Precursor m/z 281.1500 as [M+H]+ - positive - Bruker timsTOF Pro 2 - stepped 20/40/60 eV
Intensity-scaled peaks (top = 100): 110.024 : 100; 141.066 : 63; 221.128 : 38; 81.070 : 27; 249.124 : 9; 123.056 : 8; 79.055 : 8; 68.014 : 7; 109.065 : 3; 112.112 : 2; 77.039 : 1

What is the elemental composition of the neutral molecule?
C14H20N2O4
Structure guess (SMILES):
COC(=O)C1(N(C)C(=O)c2ncoc2C)CCCCC1
